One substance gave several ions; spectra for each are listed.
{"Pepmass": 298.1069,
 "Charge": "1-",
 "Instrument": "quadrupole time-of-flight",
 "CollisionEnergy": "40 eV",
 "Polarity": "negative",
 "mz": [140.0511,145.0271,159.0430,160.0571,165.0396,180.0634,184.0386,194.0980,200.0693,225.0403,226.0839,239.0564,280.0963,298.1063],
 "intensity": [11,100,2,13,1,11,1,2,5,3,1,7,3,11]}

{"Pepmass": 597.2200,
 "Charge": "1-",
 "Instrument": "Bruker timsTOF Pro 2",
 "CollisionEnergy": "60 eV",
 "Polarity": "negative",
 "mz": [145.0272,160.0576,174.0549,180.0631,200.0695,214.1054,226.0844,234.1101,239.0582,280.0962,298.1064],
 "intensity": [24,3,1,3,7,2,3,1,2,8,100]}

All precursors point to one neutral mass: 299.1142 from 298.1069 as [M-H]-; 299.1136 from 597.2200 as [2M-H]-.
Formula	C15H16F3NO2
Fragments	from the [M-H]- precursor, 239.0564 C12H8F3NO-; 225.0403 C11H6F3NO-; 200.0693 C10H9F3N-; 180.0634 C10H8F2N-; 145.0271 C7H4F3-
Smiles	FC(F)(F)c1cccc(CN2C3CCC2C(C(=O)O)C3)c1
